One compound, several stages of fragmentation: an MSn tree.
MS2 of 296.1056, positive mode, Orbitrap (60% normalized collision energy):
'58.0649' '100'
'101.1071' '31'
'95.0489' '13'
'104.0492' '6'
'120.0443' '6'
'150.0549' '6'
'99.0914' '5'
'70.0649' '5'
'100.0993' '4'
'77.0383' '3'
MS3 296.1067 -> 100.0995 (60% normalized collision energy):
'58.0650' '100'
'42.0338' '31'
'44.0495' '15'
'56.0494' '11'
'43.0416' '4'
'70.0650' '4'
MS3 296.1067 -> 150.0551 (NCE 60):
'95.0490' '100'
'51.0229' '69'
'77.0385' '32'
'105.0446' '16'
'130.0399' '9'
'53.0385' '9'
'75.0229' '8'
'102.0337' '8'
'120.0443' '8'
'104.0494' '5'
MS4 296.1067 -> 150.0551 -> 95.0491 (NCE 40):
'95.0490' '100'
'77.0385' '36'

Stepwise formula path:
C13H18N3O3S+ -(C8H6NO3S)-> C5H12N2+
{"adduct": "[M+H]+", "formula": "C13H17N3O3S", "smiles": "CN1CCN(S(=O)(=O)Cc2noc3ccccc23)CC1"}
